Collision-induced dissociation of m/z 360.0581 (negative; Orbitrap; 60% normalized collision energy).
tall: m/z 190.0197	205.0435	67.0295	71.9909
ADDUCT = [M+Cl]-
CANDIDATE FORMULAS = C9H17ClFN7OS (-0.3 ppm), C8H17FN7O2PS (+0.3 ppm), C17H15N3O2S (+0.6 ppm), C8H19Cl2F2N5O2 (+1.0 ppm); 32 CHNOPSFCl formulas within 5 ppm
FORMULA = C17H15N3O2S
GROUPS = methoxy, urea, benzene ring, thiazole
SMILES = COc1ccc(-c2csc(NC(=O)Nc3ccccc3)n2)cc1
